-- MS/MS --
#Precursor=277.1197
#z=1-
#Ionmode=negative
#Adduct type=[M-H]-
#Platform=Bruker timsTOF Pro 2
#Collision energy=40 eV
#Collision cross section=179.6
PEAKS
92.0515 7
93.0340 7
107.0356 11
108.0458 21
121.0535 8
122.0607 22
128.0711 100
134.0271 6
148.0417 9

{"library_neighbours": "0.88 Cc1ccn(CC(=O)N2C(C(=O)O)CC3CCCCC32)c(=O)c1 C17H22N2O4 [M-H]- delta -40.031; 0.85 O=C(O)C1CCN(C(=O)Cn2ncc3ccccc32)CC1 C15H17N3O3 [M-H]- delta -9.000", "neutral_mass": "278.1267", "formula": "C14H18N2O4", "groups": "carboxylic acid; amide; pyridine; piperidine", "smiles": "Cc1cccn(CC(=O)N2CCC(C(=O)O)CC2)c1=O"}
